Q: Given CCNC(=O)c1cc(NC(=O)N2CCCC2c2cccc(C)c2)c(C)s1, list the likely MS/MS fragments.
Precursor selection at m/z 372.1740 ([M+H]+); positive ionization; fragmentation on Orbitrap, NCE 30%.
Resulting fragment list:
70.0648[4],
82.0284[5],
114.0369[6],
119.0488[100],
145.1010[61],
160.1121[5],
162.1277[6],
185.0742[25],
188.1069[48],
194.0927[5],
211.0537[8],
372.1744[3]
